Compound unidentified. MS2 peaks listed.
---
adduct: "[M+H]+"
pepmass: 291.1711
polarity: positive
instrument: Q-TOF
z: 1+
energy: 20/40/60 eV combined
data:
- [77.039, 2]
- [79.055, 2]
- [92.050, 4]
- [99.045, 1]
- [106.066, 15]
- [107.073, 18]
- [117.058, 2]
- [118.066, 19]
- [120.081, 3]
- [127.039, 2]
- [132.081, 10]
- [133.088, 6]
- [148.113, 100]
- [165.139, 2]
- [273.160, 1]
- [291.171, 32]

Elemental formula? C16H22N2O3. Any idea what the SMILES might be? COC(=O)C1CC1C(=O)NC(c1ncccc1C)C(C)C.
